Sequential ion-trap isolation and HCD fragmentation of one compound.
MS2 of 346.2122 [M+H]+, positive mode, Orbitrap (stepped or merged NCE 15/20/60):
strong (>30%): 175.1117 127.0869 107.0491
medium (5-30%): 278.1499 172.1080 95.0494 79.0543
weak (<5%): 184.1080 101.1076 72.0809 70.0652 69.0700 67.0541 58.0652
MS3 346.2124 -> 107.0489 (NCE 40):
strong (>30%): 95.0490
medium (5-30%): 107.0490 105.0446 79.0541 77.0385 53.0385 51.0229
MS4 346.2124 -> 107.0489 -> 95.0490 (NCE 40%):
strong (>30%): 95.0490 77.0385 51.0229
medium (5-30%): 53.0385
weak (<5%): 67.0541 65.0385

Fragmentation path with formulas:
C19H28N3O3+ -(C12H21N3O2)-> C7H7O+ -(C)-> C6H7O+
{"formula": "C19H27N3O3", "smiles": "CC1CN(C(=O)NCc2ccccc2OC2CCCC2)CC(=O)N1C"}
